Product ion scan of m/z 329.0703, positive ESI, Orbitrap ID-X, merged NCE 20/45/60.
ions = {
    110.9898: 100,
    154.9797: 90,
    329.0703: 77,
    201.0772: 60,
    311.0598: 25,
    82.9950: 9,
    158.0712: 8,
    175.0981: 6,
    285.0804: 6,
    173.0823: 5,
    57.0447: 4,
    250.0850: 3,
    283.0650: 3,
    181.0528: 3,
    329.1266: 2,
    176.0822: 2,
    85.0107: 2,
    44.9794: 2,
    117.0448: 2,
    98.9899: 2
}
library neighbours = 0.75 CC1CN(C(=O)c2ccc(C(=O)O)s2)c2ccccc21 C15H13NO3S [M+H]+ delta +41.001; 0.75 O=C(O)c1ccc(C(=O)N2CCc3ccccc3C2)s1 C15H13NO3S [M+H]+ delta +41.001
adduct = [M+H]+
formula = C15H12N4O3S
precursor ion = C15H13N4O3S+
fragments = 311.0598 C15H11N4O2S+; 285.0804 C14H13N4OS+; 201.0772 C10H9N4O+; 175.0981 C9H11N4+; 158.0712 C9H8N3+; 154.9797 C6H3O3S+; 110.9898 C5H3OS+; 82.9950 C4H3S+
neutral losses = H2O (water) to 311.0598; CO2 (carbon dioxide) to 285.0804
rdbe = 12
groups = carboxylic acid, amide, benzene ring, thiophene
smiles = c1(C)nc(-c2cccc(NC(=O)c3ccc(C(=O)O)s3)c2)n[nH]1
